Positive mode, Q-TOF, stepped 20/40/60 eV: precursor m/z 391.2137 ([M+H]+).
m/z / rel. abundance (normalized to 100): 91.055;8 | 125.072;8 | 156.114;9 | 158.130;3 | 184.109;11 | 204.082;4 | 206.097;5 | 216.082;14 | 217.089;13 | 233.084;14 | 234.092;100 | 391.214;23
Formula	C23H26N4O2
Smiles	CNC(=O)CN1CCN(C(=O)c2cc3ccccc3n2Cc2ccccc2)CC1
